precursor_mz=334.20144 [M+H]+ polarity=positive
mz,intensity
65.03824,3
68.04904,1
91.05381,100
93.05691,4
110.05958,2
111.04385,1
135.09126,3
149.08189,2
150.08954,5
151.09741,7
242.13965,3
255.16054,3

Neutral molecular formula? C20H23N5
Determine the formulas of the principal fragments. 151.09741 C7H11N4+; 150.08954 C7H10N4+; 91.05381 C7H7+
Structurally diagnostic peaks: 91.05381 = benzyl/tropylium
How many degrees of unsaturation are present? 12
Canonical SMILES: c1ccc(Cn2cnnc2C2CCCN(Cc3ccccn3)C2)cc1
Identify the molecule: 3-(4-benzyl-4H-1,2,4-triazol-3-yl)-1-(2-pyridylmethyl)piperidine
Instrument: Orbitrap ID-X
CE: 60% (normalized)
